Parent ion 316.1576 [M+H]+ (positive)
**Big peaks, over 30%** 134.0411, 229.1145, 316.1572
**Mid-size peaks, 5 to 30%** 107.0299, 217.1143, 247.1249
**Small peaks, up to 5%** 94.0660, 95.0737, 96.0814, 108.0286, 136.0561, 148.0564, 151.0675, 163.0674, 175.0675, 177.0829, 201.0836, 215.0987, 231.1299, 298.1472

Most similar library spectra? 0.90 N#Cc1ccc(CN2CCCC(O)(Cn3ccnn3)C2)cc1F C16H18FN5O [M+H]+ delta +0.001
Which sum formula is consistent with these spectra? C16H18FN5O
Fragment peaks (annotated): 247.1249 C14H16FN2O+, 229.1145 C14H14FN2+, 217.1143 C13H14FN2+, 177.0829 C10H10FN2+, 175.0675 C10H8FN2+, 134.0411 C8H5FN+, 107.0299 C7H4F+
Structure, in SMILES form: N#Cc1cc(F)ccc1CN1CCCC(O)(Cn2ccnn2)C1
Name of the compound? 5-fluoro-2-({3-hydroxy-3-[(1H-1,2,3-triazol-1-yl)methyl]piperidin-1-yl}methyl)benzonitrile
Instrument: Bruker timsTOF Pro 2
CE: stepped 20/40/60 eV
CCS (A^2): 167.3
